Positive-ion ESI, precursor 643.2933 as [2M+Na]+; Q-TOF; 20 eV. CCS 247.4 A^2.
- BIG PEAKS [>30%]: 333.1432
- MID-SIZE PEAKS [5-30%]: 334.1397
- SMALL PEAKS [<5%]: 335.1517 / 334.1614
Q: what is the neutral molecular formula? C15H22N2O5. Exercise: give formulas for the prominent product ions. 333.1432 C15H22N2NaO5+.
